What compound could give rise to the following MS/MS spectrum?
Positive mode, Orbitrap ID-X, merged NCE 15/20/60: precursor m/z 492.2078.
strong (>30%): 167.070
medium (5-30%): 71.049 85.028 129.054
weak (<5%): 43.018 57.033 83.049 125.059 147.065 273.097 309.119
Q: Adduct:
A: [M+NH4]+
Q: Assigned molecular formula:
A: C21H30O12
Q: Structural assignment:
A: COc1cc(C(C)=O)ccc1OC1OC(COC2OC(C)C(O)C(O)C2O)C(O)C(O)C1O
